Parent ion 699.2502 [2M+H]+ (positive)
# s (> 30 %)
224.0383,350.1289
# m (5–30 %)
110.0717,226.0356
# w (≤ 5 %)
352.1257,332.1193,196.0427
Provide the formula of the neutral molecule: C15H19N5O3S. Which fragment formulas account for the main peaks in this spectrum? 110.0717 C5H8N3+. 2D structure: CCn1cnnc1CNC(=O)c1cccc(N2CCCS2(=O)=O)c1. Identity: 3-(1,1-dioxo-1lambda6,2-thiazolidin-2-yl)-N-[(4-ethyl-4H-1,2,4-triazol-3-yl)methyl]benzamide. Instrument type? Bruker timsTOF Pro 2. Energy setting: 60 eV. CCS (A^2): 247.3.
